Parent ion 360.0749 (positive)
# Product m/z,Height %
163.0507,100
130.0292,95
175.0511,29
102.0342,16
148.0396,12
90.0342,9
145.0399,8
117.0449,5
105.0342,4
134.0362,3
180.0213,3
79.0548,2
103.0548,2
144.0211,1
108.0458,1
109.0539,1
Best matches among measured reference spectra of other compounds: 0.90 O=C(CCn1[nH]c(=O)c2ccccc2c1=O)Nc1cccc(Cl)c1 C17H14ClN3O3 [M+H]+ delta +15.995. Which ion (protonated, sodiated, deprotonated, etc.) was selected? [M+H]+. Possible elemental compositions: C17H14ClN3O4 (+0.9 ppm), C18H10ClN7 (-2.8 ppm), C13H15F5NO3P (-9.3 ppm); 122 CHNOPSFCl formulas within 10 ppm. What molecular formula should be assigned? C17H14ClN3O4. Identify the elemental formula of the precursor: C17H15ClN3O4+. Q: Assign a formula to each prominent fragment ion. 175.0511 C9H7N2O2+, 163.0507 C8H7N2O2+, 148.0396 C8H6NO2+, 145.0399 C8H5N2O+, 130.0292 C8H4NO+, 117.0449 C7H5N2+, 102.0342 C7H4N+, 90.0342 C6H4N+. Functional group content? amide, phenol, benzene ring, aryl chloride. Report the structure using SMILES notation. O=C(CCn1[nH]c(=O)c2ccccc2c1=O)Nc1cccc(Cl)c1O. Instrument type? Bruker timsTOF Pro 2. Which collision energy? 60 eV. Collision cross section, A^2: 184.6.
